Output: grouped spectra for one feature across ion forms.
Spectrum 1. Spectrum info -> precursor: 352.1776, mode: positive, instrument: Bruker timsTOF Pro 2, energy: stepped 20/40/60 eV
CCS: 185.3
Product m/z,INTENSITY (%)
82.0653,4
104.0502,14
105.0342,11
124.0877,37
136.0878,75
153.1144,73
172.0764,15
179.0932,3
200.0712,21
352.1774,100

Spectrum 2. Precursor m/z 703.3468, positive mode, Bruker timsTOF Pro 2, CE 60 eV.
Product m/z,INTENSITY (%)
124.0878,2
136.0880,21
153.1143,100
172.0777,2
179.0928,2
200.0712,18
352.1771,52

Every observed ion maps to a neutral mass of 351.1703 from 352.1776 as [M+H]+, 351.1698 from 703.3468 as [2M+H]+.
1. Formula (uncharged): C19H21N5O2
2. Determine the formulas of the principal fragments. from the [M+H]+ precursor, 200.0712 C12H10NO2+, 172.0764 C11H10NO+, 153.1144 C7H13N4+, 136.0878 C7H10N3+, 124.0877 C6H10N3+
3. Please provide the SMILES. Cc1oc(-c2ccccc2)nc1CC(=O)NCc1nnc2n1CCCC2
